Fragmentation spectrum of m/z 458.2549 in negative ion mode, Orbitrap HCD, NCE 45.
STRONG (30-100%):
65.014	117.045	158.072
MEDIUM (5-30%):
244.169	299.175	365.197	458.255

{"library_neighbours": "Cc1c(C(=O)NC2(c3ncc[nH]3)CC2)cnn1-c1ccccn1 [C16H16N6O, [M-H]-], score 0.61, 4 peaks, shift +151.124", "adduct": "[M-H]-", "formula": "C27H33N5O2", "class": "Azoles / Pyrazoles", "groups": "amide, benzene ring, pyrazole", "smiles": "Nc1c(C(=O)NCc2ccc(C(=O)NCCCC3CCCCC3)cc2)cnn1-c1ccccc1"}
